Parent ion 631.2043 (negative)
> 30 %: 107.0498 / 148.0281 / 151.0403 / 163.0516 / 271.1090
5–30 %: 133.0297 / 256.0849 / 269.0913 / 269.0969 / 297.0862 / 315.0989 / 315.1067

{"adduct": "[2M-H]-", "formula": "C16H16N2O5", "precursor_ion": "C32H31N4O10-", "smiles": "Cn1c(=O)oc2cc(NC(=O)C3CC=CCC3C(=O)O)ccc21", "instrument": "Bruker timsTOF Pro 2", "collision_energy": "60 eV", "ccs": "234.6"}
